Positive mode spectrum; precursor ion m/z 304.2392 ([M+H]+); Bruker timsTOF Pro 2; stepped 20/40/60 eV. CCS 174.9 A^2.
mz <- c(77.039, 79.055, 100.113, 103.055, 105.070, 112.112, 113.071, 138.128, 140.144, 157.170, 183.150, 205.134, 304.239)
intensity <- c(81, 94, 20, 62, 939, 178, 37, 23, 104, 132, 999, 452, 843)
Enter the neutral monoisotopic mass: 303.2311
Precursor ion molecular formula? C18H30N3O+
What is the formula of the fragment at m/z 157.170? C9H21N2+
Assign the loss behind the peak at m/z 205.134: C6H13N
Top-ranked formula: C18H29N3O
How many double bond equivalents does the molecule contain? 6
Give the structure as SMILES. Cc1cccc(CNC(=O)NCCCN2CCCC(C)C2)c1
